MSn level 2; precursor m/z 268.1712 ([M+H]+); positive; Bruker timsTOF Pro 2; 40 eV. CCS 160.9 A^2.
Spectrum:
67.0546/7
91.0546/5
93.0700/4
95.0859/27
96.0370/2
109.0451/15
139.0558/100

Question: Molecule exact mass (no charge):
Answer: 267.1635
Question: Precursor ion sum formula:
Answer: C15H23FNO2+
Question: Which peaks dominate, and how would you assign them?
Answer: 139.0558 C8H8FO+, 109.0451 C7H6F+, 95.0859 C7H11+
Question: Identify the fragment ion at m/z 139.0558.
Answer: C8H8FO+
Question: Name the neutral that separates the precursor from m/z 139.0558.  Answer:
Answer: C7H15NO
Question: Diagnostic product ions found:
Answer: 109.0451 = fluorobenzyl, 91.0546 = benzyl/tropylium
Question: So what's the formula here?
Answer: C15H22FNO2
Question: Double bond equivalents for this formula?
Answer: 5
Question: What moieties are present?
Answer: alcohol; methoxy; secondary amine; benzene ring; aryl fluoride
Question: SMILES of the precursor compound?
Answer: COc1ccc(F)c(CNC2(CCO)CCCC2)c1
